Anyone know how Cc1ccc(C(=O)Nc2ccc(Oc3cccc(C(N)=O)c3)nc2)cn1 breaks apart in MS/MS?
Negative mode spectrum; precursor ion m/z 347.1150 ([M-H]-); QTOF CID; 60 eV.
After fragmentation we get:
strong (>30%): 135.020
medium (5-30%): 92.049 107.025 227.067
weak (<5%): 141.034 159.056 185.073
